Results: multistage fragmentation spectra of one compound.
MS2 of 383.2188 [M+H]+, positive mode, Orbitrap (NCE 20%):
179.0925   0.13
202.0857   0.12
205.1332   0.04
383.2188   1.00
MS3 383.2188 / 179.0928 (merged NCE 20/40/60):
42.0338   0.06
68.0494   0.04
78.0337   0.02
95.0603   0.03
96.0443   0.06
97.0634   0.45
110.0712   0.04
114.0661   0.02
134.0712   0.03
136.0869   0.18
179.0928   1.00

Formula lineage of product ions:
C20H27N6O2+, minus C12H16N2O gives C8H11N4O+
{"formula": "C20H26N6O2", "smiles": "Cc1nnc2n1CC(NC(=O)Nc1cccc(CN3CCCCC3=O)c1)CC2"}
